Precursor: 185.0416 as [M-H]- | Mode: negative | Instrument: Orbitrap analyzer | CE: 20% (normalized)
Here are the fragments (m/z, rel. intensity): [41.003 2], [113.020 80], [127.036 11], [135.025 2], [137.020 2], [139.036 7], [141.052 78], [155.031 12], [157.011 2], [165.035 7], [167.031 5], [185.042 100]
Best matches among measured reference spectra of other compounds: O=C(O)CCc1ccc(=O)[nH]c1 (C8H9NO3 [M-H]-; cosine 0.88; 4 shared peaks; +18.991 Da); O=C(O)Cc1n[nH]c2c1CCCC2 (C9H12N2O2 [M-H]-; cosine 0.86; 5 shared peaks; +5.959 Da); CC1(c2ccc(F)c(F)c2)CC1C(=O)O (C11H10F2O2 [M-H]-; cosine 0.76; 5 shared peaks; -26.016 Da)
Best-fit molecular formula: C9H8F2O2
Formula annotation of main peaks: 165.035 C9H6FO2-; 141.052 C8H7F2-; 139.036 C8H5F2-; 127.036 C7H5F2-; 113.020 C6H3F2-
Which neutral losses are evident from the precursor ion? FH (hydrogen fluoride) to 165.035, CO2 (carbon dioxide) to 141.052, CH2O2 (formic acid (or H2O + CO)) to 139.036
What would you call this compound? 3,4-Difluorohydrocinnamic acid
Please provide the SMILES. O=C(O)CCc1ccc(F)c(F)c1
